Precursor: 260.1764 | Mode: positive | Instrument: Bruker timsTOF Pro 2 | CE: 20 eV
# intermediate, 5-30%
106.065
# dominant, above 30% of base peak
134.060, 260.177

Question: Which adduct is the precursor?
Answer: [M+H]+
Question: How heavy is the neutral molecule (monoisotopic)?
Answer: 259.1685
Question: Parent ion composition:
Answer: C15H22N3O+
Question: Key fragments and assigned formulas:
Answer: 134.060 C8H8NO+, 106.065 C7H8N+
Question: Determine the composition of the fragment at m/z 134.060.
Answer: C8H8NO+
Question: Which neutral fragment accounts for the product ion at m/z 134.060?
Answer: C7H14N2
Question: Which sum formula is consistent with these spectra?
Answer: C15H21N3O
Question: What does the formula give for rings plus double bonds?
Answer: 7
Question: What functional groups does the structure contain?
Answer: amide; secondary amine; pyridine; pyrrolidine
Question: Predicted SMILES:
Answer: Cc1ccc(C(=O)N(C2CC2)C2CCNC2)c(C)n1
